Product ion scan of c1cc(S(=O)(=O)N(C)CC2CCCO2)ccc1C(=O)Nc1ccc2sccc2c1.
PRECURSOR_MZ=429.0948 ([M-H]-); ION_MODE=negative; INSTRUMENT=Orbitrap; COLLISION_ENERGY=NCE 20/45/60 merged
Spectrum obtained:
strong (>30%): 64.970 [HO2S-] 139.993 [C6H4O2S-] 141.001 [C6H5O2S-] 174.001 [C9H4NOS-] 178.053 [C6H12NO3S-] 251.040 429.093 [C21H21N2O4S2-]
medium (5-30%): 41.998 [CNO-] 63.962 [O2S-] 148.022 [C8H6NS-] 176.016 [C9H6NOS-] 250.031
